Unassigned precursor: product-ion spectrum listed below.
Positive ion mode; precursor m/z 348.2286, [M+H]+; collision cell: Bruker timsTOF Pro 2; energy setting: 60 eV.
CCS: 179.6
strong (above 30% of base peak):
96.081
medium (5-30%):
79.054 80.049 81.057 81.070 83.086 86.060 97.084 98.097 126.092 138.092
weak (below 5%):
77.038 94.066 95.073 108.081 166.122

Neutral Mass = 347.2209
Fragments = 126.092 C7H12NO+, 96.081 C6H10N+, 81.070 C6H9+
Formula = C19H29N3O3
Smiles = Cc1noc(C)c1C(C)(C)NC(=O)C1CCC(NC(=O)C2CC2)CC1
Name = 4-cyclopropaneamido-N-[2-(3,5-dimethyl-1,2-oxazol-4-yl)propan-2-yl]cyclohexane-1-carboxamide
